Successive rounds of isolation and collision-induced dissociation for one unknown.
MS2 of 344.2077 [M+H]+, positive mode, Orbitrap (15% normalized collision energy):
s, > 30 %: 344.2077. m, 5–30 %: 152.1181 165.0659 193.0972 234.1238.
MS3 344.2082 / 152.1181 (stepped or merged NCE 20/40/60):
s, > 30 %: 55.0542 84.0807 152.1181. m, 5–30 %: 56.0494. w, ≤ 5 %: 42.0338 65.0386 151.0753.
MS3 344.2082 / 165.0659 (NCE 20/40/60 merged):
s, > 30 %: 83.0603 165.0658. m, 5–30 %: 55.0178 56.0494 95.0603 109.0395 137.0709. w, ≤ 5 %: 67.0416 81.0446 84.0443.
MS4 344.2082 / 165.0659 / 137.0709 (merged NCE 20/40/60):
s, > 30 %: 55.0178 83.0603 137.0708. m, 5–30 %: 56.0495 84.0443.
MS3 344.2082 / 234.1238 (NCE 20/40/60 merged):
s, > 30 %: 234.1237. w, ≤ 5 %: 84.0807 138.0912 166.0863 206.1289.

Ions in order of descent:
C18H26N5O2+, minus C10H12N2O2 gives C8H14N3+
C18H26N5O2+, minus C10H17N3 gives C8H9N2O2+, minus CO gives C7H9N2O+
C18H26N5O2+, minus C6H10N2 gives C12H16N3O2+
1. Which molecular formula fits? C18H25N5O2
2. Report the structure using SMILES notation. O=C(CCc1nc(C2CCCC2)no1)N1CCC(n2cccn2)CC1
